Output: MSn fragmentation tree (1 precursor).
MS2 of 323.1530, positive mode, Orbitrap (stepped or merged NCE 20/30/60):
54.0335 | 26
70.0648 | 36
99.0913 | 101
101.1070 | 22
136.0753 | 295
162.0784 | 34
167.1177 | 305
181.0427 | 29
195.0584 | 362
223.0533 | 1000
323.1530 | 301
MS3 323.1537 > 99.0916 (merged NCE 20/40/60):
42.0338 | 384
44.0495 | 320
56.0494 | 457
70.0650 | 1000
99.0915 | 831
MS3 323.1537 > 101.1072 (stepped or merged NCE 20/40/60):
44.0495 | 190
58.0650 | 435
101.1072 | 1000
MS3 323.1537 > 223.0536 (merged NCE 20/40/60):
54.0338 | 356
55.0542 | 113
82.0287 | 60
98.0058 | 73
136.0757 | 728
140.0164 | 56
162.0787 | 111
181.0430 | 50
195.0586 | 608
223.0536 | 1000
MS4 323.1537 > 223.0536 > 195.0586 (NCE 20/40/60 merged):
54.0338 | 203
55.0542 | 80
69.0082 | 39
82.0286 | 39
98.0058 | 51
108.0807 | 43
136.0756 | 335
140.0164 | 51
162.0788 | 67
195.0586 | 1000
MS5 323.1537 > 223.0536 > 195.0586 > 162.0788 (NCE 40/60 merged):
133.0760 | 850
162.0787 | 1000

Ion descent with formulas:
C15H23N4O2S+ -(C10H12N2O2S)-> C5H11N2+
C15H23N4O2S+ -(C10H10N2O2S)-> C5H13N2+
C15H23N4O2S+ -(C5H12N2)-> C10H11N2O2S+ -(CO)-> C9H11N2OS+ -(HS)-> C9H10N2O+
1. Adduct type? [M+H]+
2. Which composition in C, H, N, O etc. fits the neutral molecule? C15H22N4O2S
3. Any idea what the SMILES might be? C(=O)(CC1CSc2nc(C)c(C)c(=O)n21)N1CCN(C)CC1
